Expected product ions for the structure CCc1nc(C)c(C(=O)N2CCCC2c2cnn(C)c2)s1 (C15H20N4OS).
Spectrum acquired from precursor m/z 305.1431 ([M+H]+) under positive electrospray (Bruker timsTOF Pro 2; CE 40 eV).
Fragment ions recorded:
70.9954(10) 94.0653(6) 113.0299(13) 126.0376(58) 127.0451(22) 128.0531(28) 135.0922(25) 154.0326(100)
CCS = 169.9
